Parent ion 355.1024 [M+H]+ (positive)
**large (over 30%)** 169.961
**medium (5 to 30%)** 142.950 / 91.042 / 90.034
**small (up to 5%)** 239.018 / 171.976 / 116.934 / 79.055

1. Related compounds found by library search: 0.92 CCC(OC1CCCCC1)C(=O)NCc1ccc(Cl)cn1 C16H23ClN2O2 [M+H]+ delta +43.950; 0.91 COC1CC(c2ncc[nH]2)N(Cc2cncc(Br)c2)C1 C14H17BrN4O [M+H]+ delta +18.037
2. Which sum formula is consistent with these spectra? C16H23BrN2O2
3. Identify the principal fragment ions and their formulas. 169.961 C6H5BrN+, 91.042 C6H5N+, 90.034 C6H4N+
4. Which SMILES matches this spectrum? CC1(O)CCOCC1C1CCCN1Cc1cncc(Br)c1
5. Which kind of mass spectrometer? Bruker timsTOF Pro 2
6. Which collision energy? 60 eV
7. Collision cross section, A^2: 173.1
